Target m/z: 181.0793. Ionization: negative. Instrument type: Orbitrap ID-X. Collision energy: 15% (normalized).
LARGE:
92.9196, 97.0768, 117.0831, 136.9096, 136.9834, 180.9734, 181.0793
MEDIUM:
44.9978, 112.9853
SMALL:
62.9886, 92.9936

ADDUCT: [M-H]-
FORMULA: C6H12F2N2O2
